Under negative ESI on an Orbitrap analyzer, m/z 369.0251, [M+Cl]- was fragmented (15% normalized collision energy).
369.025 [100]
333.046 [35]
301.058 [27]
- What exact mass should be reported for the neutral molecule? 334.0543
- Possible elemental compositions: C12H13F6O2P (-0.1 ppm), C9H14F4N4OS2 (+3.5 ppm), C16H15ClN2O2S (+4.3 ppm); 58 CHNOPSFCl formulas within 5 ppm
- Neutral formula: C16H15ClN2O2S
- Best-matching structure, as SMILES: c1cc(Cl)ccc1N1CC(CNC(=O)c2cccs2)CC1=O
